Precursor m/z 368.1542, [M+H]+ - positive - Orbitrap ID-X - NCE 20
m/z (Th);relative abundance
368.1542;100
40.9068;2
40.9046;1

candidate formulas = C15H26FNO6S (+1.2 ppm), C16H22FN5O2S (-2.5 ppm), C17H28Cl2FNO2 (-3.2 ppm), C21H22ClN3O (+4.9 ppm), C15H29NO5S2 (-4.9 ppm); 40 CHNOPSFCl formulas within 5 ppm
formula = C16H22FN5O2S
rdbe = 8
